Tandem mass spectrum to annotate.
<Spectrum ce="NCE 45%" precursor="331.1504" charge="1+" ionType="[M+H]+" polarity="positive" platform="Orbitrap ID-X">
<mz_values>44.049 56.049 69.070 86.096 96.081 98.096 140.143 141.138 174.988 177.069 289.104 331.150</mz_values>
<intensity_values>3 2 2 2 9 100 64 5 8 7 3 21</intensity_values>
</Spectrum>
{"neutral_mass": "330.1436", "precursor_ion": "C15H27N2O2S2+", "fragments": "140.143 C9H18N+; 98.096 C6H12N+; 96.081 C6H10N+", "formula": "C15H26N2O2S2", "rdbe": "4", "groups": "tertiary amine; sulfonamide; piperidine; thiophene", "smiles": "CCc1ccc(S(=O)(=O)NCC2CCN(C(C)C)CC2)s1"}
